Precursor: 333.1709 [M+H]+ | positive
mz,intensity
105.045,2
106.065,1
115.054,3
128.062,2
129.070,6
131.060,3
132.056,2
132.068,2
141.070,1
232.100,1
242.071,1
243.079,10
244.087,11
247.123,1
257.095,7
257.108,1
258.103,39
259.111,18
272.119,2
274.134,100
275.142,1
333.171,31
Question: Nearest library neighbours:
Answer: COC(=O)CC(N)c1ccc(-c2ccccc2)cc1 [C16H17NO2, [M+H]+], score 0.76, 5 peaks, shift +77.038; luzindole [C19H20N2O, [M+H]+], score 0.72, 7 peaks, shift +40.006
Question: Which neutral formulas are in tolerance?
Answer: C20H20N4O (-0.3 ppm), C16H25FO6 (+0.3 ppm), C13H17FN10 (+4.4 ppm); 23 CHNOPSFCl formulas within 5 ppm
Question: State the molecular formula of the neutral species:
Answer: C20H20N4O
Question: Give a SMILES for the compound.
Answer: Cc1ccc(-c2nc3n(C)c4ccccc4n3c2CCC(N)=O)cc1
Question: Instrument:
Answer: Orbitrap ID-X, MSn scans merged into one pseudo-MS2
Question: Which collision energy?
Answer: stepped or merged NCE 15/20/40/45/60
